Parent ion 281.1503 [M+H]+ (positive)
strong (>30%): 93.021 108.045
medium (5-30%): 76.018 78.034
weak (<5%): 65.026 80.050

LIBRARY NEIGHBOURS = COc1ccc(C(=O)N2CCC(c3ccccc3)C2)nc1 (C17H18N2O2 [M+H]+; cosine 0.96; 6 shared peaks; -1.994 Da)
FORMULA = C14H20N2O4
FRAGMENTS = 108.045 C6H6NO+, 93.021 C5H3NO+, 78.034 C5H4N+
SMILES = COc1ccnc(C(=O)N(C)C(CC(C)C)C(=O)O)c1
INSTRUMENT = Bruker timsTOF Pro 2
COLLISION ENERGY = 60 eV
CCS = 163.5
